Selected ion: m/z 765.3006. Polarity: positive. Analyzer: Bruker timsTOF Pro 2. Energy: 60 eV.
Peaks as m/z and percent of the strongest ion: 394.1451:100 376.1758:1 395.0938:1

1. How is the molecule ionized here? [2M+Na]+
2. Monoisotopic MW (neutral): 371.1555
3. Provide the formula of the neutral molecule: C21H25NO3S
4. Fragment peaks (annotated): 394.1451 C21H25NNaO3S+
